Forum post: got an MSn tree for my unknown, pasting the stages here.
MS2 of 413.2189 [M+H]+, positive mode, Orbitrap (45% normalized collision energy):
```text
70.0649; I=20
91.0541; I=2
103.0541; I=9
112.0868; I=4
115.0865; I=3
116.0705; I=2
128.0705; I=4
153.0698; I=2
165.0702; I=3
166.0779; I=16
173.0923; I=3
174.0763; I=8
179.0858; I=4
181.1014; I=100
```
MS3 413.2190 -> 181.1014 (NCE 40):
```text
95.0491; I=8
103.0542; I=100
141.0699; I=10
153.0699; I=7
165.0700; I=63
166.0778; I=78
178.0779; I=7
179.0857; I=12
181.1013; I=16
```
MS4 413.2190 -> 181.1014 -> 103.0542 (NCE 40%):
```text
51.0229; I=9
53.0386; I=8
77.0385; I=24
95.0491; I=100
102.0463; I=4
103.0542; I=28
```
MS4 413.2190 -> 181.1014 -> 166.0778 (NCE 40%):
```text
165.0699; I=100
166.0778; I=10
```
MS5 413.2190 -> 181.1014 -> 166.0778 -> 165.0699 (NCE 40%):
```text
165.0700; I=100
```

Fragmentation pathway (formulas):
C22H29N4O4+ -(C8H16N4O4)-> C14H13+ -(C6H6)-> C8H7+
C22H29N4O4+ -(C8H16N4O4)-> C14H13+ -(CH3)-> C13H10+ -(H)-> C13H9+
Question: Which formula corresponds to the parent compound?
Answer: C22H28N4O4
Question: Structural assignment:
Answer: NC(N)=NCCCC(NC(=O)COCC(c1ccccc1)c1ccccc1)C(=O)O
